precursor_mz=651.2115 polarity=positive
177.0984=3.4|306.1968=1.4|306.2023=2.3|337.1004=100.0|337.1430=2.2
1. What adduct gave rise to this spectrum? [2M+Na]+
2. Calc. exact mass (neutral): 314.1100
3. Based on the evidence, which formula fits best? C14H19FN2O3S
4. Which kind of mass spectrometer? Bruker timsTOF Pro 2
5. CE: stepped 20/40/60 eV
6. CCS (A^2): 244.0
